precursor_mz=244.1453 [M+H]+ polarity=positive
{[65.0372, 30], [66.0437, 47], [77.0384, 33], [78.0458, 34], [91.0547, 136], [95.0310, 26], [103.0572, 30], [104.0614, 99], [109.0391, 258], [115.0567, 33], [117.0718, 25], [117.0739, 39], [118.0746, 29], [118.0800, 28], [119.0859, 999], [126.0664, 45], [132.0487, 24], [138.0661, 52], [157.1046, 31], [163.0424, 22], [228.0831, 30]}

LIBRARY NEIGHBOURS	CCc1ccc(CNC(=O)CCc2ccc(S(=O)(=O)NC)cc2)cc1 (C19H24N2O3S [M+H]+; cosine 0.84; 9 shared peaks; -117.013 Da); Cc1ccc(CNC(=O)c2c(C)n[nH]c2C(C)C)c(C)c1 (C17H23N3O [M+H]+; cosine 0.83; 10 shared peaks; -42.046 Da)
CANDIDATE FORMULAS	C6H19ClFN7 (+2.4 ppm), C14H17N3O (+3.5 ppm), C13H22ClNO (-4.0 ppm), C7H14FN9 (+9.9 ppm); 8 CHNOPSFCl formulas within 10 ppm
FORMULA	C14H17N3O
FRAGMENTS	119.0859 C9H11+, 109.0391 C5H5N2O+, 91.0547 C7H7+
DIAGNOSTIC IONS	91.0547 = benzyl/tropylium; 77.0384 = phenyl
SMILES	Cc1ccc(CNC(=O)c2cc(C)n[nH]2)c(C)c1
INSTRUMENT	Bruker timsTOF Pro 2
COLLISION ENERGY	20/40/60 eV combined
CCS	158.5
